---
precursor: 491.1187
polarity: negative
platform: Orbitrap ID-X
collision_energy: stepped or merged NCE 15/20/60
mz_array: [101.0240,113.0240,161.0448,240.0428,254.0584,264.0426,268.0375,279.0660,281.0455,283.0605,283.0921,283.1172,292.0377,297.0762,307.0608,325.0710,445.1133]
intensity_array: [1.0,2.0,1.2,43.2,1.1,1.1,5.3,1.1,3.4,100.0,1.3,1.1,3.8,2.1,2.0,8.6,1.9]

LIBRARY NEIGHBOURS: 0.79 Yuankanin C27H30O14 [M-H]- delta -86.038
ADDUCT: [M+HCOO]-
NEUTRAL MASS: 446.1213
CANDIDATE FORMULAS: C16H23FN6O4S2 (-0.3 ppm), C22H22O10 (-1.8 ppm), C13H27ClF3N2O7P (+1.9 ppm), C14H24ClFN4O9 (-2.4 ppm); 159 CHNOPSFCl formulas within 5 ppm
FORMULA: C22H22O10
FRAGMENTS: 325.0710 C18H13O6-; 283.0605 C16H11O5-; 240.0428 C14H8O4-
CLASS: Anthracenes
NP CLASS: Polyketides; Polycyclic aromatic polyketides
NAME: Rheochrysin
SMILES: COc1cc(OC2OC(CO)C(O)C(O)C2O)c2c(c1)C(=O)c1cc(C)cc(O)c1C2=O
REPORTED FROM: Fallopia multiflora, Dermocybe canaria, Rheum webbianum and 3 more
